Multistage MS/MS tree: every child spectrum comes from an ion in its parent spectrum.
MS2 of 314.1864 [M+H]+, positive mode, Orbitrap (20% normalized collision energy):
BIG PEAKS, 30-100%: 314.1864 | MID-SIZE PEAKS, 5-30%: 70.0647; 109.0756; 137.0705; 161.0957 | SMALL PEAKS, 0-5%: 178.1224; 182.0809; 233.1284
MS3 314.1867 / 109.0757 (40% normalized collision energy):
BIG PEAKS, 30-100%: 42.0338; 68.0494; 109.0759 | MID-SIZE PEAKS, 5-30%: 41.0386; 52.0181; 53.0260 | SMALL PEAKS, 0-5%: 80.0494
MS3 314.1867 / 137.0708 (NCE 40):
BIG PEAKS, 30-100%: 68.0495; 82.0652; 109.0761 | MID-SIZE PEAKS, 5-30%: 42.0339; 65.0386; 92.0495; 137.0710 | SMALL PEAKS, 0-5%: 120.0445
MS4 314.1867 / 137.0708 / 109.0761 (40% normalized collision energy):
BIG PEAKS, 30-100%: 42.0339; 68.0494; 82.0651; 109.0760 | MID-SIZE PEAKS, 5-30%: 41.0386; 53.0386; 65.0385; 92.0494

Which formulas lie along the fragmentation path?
C18H24N3O2+, minus C12H15NO2 gives C6H9N2+
C18H24N3O2+, minus C11H15NO gives C7H9N2O+, minus CO gives C6H9N2+
Question: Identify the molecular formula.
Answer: C18H23N3O2
Question: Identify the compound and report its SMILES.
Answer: Cc1[nH]nc(C)c1CC(=O)N1CCCC1c1ccc(OC)cc1
